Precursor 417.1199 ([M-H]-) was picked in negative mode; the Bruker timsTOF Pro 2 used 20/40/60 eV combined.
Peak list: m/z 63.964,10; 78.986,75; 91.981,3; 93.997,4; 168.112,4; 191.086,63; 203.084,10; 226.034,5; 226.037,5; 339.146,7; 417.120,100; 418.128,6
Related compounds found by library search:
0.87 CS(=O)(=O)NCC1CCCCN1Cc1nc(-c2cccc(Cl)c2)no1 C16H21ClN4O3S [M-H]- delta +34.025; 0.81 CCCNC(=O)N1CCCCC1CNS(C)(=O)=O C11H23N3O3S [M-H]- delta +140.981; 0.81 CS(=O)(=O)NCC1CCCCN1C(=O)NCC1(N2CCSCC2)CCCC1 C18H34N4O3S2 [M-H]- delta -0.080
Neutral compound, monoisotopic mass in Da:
418.1286
What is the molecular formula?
C17H21F3N4O3S
What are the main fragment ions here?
339.146 C16H18F3N4O-; 191.086 C7H15N2O2S-; 168.112 C8H14N3O-; 93.997 CH4NO2S-; 78.986 CH3O2S-; 63.964 O2S-
functional_groups:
tertiary amine; sulfonamide; benzene ring; piperidine; trifluoromethyl
What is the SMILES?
CS(=O)(=O)NCC1CCCCN1Cc1nc(-c2cccc(C(F)(F)F)c2)no1
Which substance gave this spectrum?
N-{[1-({3-[3-(trifluoromethyl)phenyl]-1,2,4-oxadiazol-5-yl}methyl)piperidin-2-yl]methyl}methanesulfonamide
